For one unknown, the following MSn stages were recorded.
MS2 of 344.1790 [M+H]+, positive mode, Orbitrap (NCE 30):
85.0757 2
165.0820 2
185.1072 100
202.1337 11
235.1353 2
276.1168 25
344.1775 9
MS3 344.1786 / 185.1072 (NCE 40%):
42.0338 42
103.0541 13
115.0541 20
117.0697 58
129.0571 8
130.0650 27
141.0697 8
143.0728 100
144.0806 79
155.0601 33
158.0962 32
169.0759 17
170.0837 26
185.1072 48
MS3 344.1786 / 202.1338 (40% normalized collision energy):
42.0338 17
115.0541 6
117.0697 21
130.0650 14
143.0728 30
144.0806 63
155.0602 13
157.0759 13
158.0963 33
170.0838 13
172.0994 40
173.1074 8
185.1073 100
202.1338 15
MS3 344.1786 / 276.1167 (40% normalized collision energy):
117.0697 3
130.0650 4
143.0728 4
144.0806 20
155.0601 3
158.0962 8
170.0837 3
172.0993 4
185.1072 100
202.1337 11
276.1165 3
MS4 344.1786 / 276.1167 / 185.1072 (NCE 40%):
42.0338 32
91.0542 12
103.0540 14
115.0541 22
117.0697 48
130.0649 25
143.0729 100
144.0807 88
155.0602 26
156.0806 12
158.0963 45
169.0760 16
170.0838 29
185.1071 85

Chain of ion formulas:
C19H26N3OS+, minus C7H13NOS gives C12H13N2+
C19H26N3OS+, minus C7H10OS gives C12H16N3+
C19H26N3OS+, minus C5H8 gives C14H18N3OS+, minus C2H5NOS gives C12H13N2+
Q: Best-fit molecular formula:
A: C19H25N3OS
Q: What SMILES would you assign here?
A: Cn1cc(-c2ccc(CCNC(=O)CSC3CCCC3)cc2)cn1
